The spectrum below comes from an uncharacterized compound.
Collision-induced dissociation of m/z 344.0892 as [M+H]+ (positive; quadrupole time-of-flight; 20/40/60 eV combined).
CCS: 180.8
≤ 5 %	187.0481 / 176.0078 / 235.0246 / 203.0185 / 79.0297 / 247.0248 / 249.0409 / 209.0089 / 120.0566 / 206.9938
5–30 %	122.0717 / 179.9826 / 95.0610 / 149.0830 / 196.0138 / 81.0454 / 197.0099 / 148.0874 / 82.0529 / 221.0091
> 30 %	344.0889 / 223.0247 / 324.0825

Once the [M+H]+ adduct is accounted for, M = 344.0892 - 1.0073 = 343.0819 Da.
Formula: C14H13ClF3N5, +2.2 ppm, RDBE 9 (one of 86 candidates at 10 ppm).
Main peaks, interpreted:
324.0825 C14H13ClF2N5+, loss of hydrogen fluoride (FH)
223.0247 C8H7ClF3N2+, loss of C6H7N3
197.0099 C6H5ClF3N2+, loss of C8H9N3
179.9826 C6H2ClF3N+, loss of C8H12N4
149.0830 C7H9N4+, loss of C7H5ClF3N
148.0874 C8H10N3+, loss of C6H4ClF3N2
122.0717 C6H8N3+, loss of C8H6ClF3N2
82.0529 C4H6N2+, loss of C10H8ClF3N3
81.0454 C4H5N2+, loss of C10H9ClF3N3
Pieces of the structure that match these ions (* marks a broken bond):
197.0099 *N(*)c1ncc(C(F)(F)F)cc1Cl
179.9826 *c1ncc(C(F)(F)F)cc1Cl
148.0874 *CCN(CC*)c1cnccn1
82.0529 *N1CCN(*)CC1
The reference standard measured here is 2-{4-[3-chloro-5-(trifluoromethyl)pyridin-2-yl]piperazin-1-yl}pyrazine, C14H13ClF3N5, C1CN(c2cnccn2)CCN1c1ncc(C(F)(F)F)cc1Cl.
